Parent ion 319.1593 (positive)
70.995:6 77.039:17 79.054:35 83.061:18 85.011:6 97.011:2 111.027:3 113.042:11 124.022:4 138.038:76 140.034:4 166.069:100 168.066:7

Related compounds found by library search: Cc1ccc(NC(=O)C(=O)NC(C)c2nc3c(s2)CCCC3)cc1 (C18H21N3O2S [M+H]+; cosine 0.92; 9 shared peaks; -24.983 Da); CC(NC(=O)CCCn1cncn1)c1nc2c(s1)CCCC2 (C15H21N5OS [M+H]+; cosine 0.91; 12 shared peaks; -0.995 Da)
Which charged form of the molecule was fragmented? [M+H]+
Enter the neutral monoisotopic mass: 318.1514
Empirical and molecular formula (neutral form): C16H22N4OS
Give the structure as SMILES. Cc1cnn(CCC(=O)NC(C)c2nc3c(s2)CCCC3)c1
Instrument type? Bruker timsTOF Pro 2
CE: 60 eV
Collision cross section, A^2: 173.4
